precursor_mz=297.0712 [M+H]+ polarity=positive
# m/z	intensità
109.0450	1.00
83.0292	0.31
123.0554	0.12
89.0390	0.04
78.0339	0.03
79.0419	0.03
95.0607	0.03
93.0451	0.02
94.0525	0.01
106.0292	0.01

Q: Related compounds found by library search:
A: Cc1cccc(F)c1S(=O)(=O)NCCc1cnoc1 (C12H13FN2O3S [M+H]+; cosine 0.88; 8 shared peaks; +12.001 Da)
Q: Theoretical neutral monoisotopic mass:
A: 296.0631
Q: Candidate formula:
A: C13H13FN2O3S
Q: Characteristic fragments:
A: 109.0450 = fluorobenzyl
Q: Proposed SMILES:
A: COc1cccnc1NS(=O)(=O)Cc1cccc(F)c1
Q: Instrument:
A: Bruker timsTOF Pro 2
Q: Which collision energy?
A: 60 eV
Q: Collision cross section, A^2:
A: 156.2
